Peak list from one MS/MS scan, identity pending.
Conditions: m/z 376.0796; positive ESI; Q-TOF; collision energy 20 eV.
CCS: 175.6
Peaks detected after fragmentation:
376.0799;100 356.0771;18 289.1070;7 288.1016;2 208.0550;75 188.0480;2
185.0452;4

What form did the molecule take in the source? [M+Na]+
Elemental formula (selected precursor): C17H17F2NNaO3S+
Provide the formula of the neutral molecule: C17H17F2NO3S
SMILES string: O=S1(=O)C(c2ccccc2)CCN1Cc1ccccc1OC(F)F
